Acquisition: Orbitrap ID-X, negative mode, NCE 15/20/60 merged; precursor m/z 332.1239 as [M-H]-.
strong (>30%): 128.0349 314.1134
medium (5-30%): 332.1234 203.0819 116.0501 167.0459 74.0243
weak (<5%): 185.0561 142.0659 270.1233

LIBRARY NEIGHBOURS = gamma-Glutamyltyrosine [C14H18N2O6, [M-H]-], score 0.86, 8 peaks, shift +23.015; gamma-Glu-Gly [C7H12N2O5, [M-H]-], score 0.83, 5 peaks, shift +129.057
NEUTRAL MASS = 333.1325
CANDIDATE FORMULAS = C16H22ClF2NO2 (+1.4 ppm), C10H24ClN3O7 (+2.7 ppm), C20H19N3S (+3.6 ppm), C16H19N3O5 (-3.9 ppm); 25 CHNOPSFCl formulas within 5 ppm
FORMULA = C16H19N3O5
SMILES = NC(CCC(=O)NC(Cc1c[nH]c2ccccc12)C(=O)O)C(=O)O
NAME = Bestim
